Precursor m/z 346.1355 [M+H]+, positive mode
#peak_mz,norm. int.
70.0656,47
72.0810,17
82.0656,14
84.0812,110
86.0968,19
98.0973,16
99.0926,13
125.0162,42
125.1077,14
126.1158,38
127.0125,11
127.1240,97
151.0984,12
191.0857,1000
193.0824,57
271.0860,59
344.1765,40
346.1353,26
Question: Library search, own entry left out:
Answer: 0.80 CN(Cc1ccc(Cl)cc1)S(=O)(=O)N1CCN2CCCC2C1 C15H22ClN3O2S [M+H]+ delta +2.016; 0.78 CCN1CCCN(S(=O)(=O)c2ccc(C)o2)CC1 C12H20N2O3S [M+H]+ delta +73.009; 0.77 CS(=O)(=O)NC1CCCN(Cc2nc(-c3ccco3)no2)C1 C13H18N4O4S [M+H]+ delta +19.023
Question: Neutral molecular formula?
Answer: C15H24ClN3O2S
Question: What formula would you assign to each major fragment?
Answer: 127.1240 C7H15N2+; 84.0812 C5H10N+; 70.0656 C4H8N+
Question: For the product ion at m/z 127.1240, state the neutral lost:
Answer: C8H10ClNO2S
Question: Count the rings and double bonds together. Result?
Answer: 5
Question: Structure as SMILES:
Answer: CCN1CCCN(S(=O)(=O)N(C)Cc2ccc(Cl)cc2)CC1
Question: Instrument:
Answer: Bruker timsTOF Pro 2
Question: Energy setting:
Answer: 20/40/60 eV combined
Question: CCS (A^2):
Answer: 175.9
